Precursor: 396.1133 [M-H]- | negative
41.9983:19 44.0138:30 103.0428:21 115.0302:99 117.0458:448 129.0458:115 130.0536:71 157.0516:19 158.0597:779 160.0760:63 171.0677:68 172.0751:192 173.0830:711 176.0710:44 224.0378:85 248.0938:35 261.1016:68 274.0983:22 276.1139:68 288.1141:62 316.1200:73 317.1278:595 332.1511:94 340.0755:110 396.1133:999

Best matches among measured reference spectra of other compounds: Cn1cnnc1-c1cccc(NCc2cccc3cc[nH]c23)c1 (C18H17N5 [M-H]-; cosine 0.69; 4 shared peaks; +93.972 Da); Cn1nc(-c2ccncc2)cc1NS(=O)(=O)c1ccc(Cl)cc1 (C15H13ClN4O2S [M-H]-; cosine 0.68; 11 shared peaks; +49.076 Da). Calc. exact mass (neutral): 397.1209. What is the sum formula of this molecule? C19H19N5O3S. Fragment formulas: 224.0378 C10H10NO3S-; 173.0830 C9H9N4-; 171.0677 C9H7N4-; 160.0760 C10H10NO-; 129.0458 C8H5N2-. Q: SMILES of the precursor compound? Cn1cnnc1-c1ccc(NS(=O)(=O)c2ccc(N3CCCC3=O)cc2)cc1. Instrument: Orbitrap ID-X, MSn scans merged into one pseudo-MS2. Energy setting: stepped or merged NCE 20/40/60.
